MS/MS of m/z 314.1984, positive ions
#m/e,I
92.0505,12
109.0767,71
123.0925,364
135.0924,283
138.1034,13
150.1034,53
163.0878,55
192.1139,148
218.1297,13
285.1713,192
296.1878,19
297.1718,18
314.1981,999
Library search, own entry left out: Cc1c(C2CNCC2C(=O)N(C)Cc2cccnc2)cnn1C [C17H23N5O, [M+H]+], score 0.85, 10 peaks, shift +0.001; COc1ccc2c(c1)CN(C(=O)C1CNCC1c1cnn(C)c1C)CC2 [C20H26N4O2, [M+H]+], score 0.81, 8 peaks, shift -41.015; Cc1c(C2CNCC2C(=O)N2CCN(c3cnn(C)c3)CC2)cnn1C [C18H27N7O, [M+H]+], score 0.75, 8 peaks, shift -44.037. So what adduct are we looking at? [M+H]+. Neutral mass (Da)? 313.1903. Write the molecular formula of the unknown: C17H23N5O. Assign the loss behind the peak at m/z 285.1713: CH3N. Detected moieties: amide; secondary amine; pyridine; pyrrolidine; pyrazole. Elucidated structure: Cc1c(C2CNCC2C(=O)N(C)Cc2ccccn2)cnn1C. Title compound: (3R,4S)-4-(1,5-dimethyl-1H-pyrazol-4-yl)-N-methyl-N-[(pyridin-2-yl)methyl]pyrrolidine-3-carboxamide. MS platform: Bruker timsTOF Pro 2. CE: 20 eV. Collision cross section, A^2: 177.6.
